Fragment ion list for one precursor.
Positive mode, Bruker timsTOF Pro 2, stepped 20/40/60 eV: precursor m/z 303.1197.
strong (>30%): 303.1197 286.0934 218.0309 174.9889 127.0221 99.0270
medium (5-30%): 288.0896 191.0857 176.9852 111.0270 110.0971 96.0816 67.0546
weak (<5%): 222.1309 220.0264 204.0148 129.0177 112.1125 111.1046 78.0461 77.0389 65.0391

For [M+H]+ the neutral molecule weighs 303.1197 - 1.0073 = 302.1124.
Formula: C13H22N2O2S2, +0.5 ppm, RDBE 4 (one of 46 candidates at 10 ppm).
Proposed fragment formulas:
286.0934 C13H20NO2S2+, loss of ammonia (H3N)
218.0309 C8H12NO2S2+, loss of C5H11N
174.9889 C6H7O2S2+, loss of C7H16N2
111.0270 C6H7S+, loss of C7H16N2O2S
110.0971 C7H12N+, loss of C6H11NO2S2
99.0270 C5H7S+, loss of C8H16N2O2S
67.0546 C5H7+, loss of C8H16N2O2S2
So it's CC(N)C1CCCN(S(=O)(=O)c2cc(C)c(C)s2)C1, which fits C13H22N2O2S2.
